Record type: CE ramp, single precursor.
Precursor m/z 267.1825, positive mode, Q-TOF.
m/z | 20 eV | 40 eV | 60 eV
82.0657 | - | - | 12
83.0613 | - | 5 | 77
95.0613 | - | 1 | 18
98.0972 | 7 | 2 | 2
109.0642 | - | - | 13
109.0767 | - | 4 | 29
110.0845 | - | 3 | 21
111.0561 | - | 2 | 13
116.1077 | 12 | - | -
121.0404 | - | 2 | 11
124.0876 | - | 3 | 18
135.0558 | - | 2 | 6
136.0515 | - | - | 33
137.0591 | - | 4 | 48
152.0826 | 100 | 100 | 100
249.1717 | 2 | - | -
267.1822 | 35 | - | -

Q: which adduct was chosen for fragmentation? [M+H]+
Formula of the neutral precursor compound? C13H22N4O2
Which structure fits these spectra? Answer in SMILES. c1(C)nn(C)c(C)c1NC(=O)N(C)CC1(O)CCC1
